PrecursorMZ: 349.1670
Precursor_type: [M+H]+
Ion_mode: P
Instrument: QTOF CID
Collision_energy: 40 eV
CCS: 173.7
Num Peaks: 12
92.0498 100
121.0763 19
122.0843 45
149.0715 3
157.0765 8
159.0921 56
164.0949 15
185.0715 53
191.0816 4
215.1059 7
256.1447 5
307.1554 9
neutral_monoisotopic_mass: 348.1586. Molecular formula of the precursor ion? C20H21N4O2+. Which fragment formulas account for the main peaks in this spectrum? 307.1554 C18H19N4O+; 185.0715 C11H9N2O+; 164.0949 C9H12N2O+; 159.0921 C10H11N2+; 157.0765 C10H9N2+; 122.0843 C7H10N2+; 121.0763 C7H9N2+; 92.0498 C6H6N+. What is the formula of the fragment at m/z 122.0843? C7H10N2+. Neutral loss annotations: C2H2O (ketene) to 307.1554. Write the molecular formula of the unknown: C20H20N4O2. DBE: 13. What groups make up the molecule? amide, benzene ring, pyridine. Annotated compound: N-[4-(N-methylacetamido)phenyl]-1-[(pyridin-3-yl)methyl]-1H-pyrrole-2-carboxamide. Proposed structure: CC(=O)N(C)c1ccc(NC(=O)c2cccn2Cc2cccnc2)cc1.
